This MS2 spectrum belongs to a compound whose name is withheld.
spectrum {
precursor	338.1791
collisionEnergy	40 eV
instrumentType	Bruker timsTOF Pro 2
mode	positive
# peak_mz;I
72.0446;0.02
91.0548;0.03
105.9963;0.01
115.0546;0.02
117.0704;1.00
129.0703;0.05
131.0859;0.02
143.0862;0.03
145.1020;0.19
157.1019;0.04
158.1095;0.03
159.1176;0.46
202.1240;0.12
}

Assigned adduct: [M+H]+. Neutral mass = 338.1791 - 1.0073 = 337.1718 Da.
formula_candidates=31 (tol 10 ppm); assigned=C18H27NO3S; error=+2.0 ppm; rdbe=6
My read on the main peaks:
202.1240 C13H16NO+, loss of C5H12O2S
159.1176 C12H15+, loss of C6H13NO3S
158.1095 C12H14+, loss of C6H14NO3S
157.1019 C12H13+, loss of C6H15NO3S
145.1020 C11H13+, loss of C7H15NO3S
143.0862 C11H11+, loss of C7H17NO3S
129.0703 C10H9+, loss of C8H19NO3S
117.0704 C9H9+, loss of C9H19NO3S
Parts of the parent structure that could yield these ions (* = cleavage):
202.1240 *C(=O)NCC1(C)CCCc2ccccc21
159.1176 *CC1(C)CCCc2ccccc21
158.1095 *CC1(C)CCCc2ccccc21
157.1019 *CC1(C)CCCc2ccccc21
Correct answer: CC1(CNC(=O)CS(=O)(=O)C(C)(C)C)CCCc2ccccc21 with formula C18H27NO3S
